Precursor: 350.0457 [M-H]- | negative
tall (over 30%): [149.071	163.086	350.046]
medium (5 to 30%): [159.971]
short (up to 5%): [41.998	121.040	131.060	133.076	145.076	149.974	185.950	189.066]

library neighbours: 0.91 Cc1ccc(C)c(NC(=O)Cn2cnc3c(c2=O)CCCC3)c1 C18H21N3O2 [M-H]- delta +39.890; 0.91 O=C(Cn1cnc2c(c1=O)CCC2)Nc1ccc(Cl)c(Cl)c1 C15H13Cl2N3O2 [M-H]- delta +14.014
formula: C16H15Cl2N3O2
diagnostic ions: 41.998 = cyanate
smiles: O=C(Cn1cnc2c(c1=O)CCCC2)Nc1ccc(Cl)c(Cl)c1
instrument: Orbitrap ID-X
collision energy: stepped or merged NCE 20/45/60
